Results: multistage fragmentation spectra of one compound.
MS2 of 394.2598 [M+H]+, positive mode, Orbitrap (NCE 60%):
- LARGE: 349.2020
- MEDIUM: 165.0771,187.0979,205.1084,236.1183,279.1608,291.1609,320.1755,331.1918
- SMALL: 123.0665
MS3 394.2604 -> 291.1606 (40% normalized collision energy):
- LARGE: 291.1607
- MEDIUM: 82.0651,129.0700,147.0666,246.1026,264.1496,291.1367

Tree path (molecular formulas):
C23H32N5O+ -(C5H13NO)-> C18H19N4+
{"formula": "C23H31N5O", "smiles": "CN(C)CC1CC(O)CN1c1cc(N2CCC(=Cc3ccccc3)CC2)ncn1"}
